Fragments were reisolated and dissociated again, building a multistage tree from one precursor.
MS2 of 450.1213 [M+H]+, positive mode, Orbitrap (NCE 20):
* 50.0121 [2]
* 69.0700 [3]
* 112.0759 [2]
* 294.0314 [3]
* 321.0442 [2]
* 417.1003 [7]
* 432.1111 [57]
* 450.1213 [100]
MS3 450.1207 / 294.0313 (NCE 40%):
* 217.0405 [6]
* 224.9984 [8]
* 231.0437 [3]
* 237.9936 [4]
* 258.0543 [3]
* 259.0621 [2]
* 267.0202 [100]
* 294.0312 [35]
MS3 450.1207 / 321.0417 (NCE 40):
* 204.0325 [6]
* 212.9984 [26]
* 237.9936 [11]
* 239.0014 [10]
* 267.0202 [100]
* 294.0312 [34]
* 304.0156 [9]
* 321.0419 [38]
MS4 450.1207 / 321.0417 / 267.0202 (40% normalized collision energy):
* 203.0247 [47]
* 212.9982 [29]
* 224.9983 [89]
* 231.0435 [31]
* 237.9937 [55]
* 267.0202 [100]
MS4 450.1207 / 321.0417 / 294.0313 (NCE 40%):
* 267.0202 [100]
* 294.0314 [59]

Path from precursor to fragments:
C19H22Cl2N7O2+, minus C6H11NO2 gives C13H11Cl2N6+, minus C2H2N2 gives C11H9Cl2N4+
C19H22Cl2N7O2+, minus C6H11NO2 gives C13H11Cl2N6+, minus CHN gives C12H10Cl2N5+
FORMULA: C19H21Cl2N7O2
NAME: JAK/HDAC-IN-1
SMILES: O=C(CCCCCn1cc(Nc2ncc(Cl)c(Nc3ccc(Cl)cc3)n2)cn1)NO
